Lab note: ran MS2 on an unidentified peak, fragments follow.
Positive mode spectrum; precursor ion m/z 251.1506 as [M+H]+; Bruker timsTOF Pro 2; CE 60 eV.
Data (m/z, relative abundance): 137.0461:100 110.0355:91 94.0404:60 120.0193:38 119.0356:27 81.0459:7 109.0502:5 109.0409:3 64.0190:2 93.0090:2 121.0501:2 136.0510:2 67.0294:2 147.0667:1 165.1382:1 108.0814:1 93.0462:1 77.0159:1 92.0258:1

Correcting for [M+H]+, the parent compound comes out at 251.1506 - 1.0073 = 250.1433 Da.
How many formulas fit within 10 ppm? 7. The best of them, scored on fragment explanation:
C12H18N4O2 +1.4 ppm, 100%
C7H19ClN8 +4.8 ppm, 69%
C10H23N2O3P -5.2 ppm, 96%
C11H23ClN2O2 -5.9 ppm, 94%
Assigning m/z 109.0502 as C4H5N4+ works for C12H18N4O2; the same peak has no subformula in C10H23N2O3P.
Best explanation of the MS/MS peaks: C12H18N4O2 (+1.4 ppm, RDBE 6).
My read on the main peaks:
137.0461 C5H5N4O+, loss of C7H14O
120.0193 C5H2N3O+, loss of C7H17NO
119.0356 C5H3N4+, loss of C7H16O2
109.0502 C4H5N4+, loss of C8H14O2
Putative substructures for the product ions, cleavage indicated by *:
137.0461 *n1cnc2c(cnn2*)c1=O
Formula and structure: C12H18N4O2; CC(C)(O)CCn1cnc2c(cnn2CC)c1=O
